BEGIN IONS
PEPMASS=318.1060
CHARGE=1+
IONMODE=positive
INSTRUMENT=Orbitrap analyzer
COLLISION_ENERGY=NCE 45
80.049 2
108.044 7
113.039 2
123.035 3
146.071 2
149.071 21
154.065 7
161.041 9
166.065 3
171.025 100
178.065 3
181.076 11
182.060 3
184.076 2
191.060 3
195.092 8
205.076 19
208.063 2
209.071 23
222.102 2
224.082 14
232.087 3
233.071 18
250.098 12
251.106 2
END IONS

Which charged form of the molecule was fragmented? [M+H]+. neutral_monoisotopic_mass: 317.0976. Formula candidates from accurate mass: C11H16F5N3S (+0.7 ppm), C8H15ClF3N7O (+2.7 ppm), C16H13F2N3O2 (+3.6 ppm), C9H16N7O4P (-4.5 ppm); 27 CHNOPSFCl formulas within 5 ppm. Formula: C16H13F2N3O2. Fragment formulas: 250.098 C15H12N3O+; 233.071 C15H9N2O+; 232.087 C15H10N3+; 224.082 C13H10N3O+; 171.025 C8H5F2O2+; 108.044 C6H6NO+. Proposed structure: N(C(=O)c1cccc(OC(F)F)c1)c1ccc2c(C)[nH]nc2c1.
